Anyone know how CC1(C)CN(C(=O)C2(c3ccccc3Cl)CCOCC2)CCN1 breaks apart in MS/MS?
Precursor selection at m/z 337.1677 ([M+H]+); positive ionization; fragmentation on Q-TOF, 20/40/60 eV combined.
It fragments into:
195.0581 = 100.0 [C11H12ClO+], 125.0157 = 70.5 [C7H6Cl+],
337.1680 = 69.4 [C18H26ClN2O2+], 151.0317 = 26.9 [C9H8Cl+],
320.1422 = 20.5 [C18H23ClNO2+], 142.0781 = 17.1 [C11H10+],
177.0474 = 16.3 [C11H10Cl+], 139.0314 = 15.7 [C8H8Cl+],
165.0474 = 13.2 [C10H10Cl+], 130.0784 = 11.3 [C10H10+],
129.0704 = 9.8 [C10H9+], 266.0951 = 9.6 [C14H17ClNO2+]
CCS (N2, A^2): 175.6
